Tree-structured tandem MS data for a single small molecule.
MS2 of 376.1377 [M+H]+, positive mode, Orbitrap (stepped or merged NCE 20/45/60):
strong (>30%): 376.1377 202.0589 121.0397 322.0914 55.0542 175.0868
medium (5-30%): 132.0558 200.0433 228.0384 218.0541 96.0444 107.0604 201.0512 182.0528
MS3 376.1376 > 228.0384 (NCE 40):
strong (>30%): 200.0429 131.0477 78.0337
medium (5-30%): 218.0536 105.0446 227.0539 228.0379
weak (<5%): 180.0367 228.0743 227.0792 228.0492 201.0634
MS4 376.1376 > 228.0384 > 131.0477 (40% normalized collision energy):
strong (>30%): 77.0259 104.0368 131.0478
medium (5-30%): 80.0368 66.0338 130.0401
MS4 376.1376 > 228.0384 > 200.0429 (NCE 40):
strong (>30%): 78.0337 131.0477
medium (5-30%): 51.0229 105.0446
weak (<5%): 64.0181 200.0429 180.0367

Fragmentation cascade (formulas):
C18H17F3N5O+ -(C9H12N2)-> C9H5F3N3O+ -(C2F3O)-> C7H5N3+
C18H17F3N5O+ -(C9H12N2)-> C9H5F3N3O+ -(CO)-> C8H5F3N3+
Which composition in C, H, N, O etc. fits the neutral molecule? C18H16F3N5O
Assigned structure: Cn1c(C(F)(F)F)nc2cncc(C(=O)N(CC3CC3)c3cccnc3)c21
